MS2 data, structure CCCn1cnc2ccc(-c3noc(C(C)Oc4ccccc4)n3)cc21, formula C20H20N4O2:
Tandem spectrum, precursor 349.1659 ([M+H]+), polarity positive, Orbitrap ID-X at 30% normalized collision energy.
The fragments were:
s above 30% of base peak | 256.1316
m 5-30% | 186.1023	255.1239 [C14H15N4O+]	349.1659 [C20H21N4O2+]
